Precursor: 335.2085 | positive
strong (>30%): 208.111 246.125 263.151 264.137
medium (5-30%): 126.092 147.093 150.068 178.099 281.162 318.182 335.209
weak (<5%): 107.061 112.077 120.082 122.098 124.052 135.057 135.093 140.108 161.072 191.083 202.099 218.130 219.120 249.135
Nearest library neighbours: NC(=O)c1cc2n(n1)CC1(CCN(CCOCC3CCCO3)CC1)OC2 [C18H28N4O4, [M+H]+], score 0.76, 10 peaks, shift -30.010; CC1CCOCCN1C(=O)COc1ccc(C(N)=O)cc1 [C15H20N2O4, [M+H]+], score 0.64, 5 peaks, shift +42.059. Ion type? [M+H]+. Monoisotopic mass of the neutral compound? 334.2005. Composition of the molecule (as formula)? C17H26N4O3. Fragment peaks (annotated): 318.182 C17H24N3O3+; 264.137 C13H18N3O3+; 263.151 C13H19N4O2+; 246.125 C13H16N3O2+; 147.093 C9H11N2+. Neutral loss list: H3N (ammonia) to 318.182. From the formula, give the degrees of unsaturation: 7. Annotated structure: NC(=O)c1cc2n(n1)CC1(CCN(CCOCC3CC3)CC1)OC2. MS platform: Bruker timsTOF Pro 2. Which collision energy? 40 eV. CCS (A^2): 189.2.
